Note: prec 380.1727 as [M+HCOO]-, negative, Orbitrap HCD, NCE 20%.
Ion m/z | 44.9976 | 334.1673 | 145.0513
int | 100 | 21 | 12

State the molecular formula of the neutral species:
C19H21N5O
What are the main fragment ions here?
334.1673 C19H20N5O-, 145.0513 C7H5N4-
Rings/DBs:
12
Q: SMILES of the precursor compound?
CCC(C(=O)NCCn1ccc(-c2cnccn2)n1)c1ccccc1
